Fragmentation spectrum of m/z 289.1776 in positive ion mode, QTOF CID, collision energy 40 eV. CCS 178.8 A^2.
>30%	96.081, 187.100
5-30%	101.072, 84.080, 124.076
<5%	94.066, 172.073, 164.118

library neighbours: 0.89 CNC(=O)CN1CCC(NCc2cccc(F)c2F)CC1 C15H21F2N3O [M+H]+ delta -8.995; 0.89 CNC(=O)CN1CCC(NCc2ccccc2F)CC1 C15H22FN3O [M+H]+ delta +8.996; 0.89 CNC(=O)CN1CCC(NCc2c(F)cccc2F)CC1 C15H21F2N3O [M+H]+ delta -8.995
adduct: [M+H]+
neutral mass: 288.1699
candidate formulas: C14H20N6O (+1.6 ppm), C11H21FN6O2 (-2.4 ppm), C13H25ClN4O (-4.7 ppm), C9H20F4N6 (+6.1 ppm); 14 CHNOPSFCl formulas within 10 ppm
formula: C14H20N6O
diagnostic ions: 84.080 = tetrahydropyridinium (piperidine type)
smiles: CNC(=O)CN1CCC(Nc2ccc(C#N)c(N)n2)CC1
name: 2-{4-[(6-amino-5-cyanopyridin-2-yl)amino]piperidin-1-yl}-N-methylacetamide
